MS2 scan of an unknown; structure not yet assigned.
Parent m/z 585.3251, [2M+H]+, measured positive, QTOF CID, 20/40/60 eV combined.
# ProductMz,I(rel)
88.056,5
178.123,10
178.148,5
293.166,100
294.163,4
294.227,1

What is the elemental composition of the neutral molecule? C16H21FN2O2. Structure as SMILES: c12ccc(OCC)cc1CN(C(=O)C1CC(F)CN1)CC2.
